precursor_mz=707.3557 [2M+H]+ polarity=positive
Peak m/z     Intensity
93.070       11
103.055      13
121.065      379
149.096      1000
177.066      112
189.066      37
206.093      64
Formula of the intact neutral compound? C20H23N3O3. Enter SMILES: C(C)Oc1ccc(C(C)NCc2nnc(-c3ccc(OC)cc3)o2)cc1. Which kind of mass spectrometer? Bruker timsTOF Pro 2. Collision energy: 60 eV. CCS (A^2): 273.5.
